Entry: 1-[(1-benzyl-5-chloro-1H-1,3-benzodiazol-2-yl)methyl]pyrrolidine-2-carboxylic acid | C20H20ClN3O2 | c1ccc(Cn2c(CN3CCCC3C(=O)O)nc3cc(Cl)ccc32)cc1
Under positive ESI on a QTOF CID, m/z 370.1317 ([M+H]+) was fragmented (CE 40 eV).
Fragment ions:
91.055	20
100.076	21
128.071	31
219.092	5
220.100	6
240.045	3
243.069	3
253.054	24
255.069	100
Collision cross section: 187.7
